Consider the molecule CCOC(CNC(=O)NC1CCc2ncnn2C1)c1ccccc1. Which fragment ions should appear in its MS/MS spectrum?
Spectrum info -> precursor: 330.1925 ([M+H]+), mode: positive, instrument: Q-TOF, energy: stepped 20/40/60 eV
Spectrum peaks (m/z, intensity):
strong (>30%): 165.078 [C7H9N4O+] 284.152 [C15H18N5O+] 120.081 [C8H10N+] 122.072 [C6H8N3+]
medium (5-30%): 103.055 [C8H7+] 330.193 [C17H24N5O2+] 83.048 [C5H7O+]
weak (<5%): 96.054
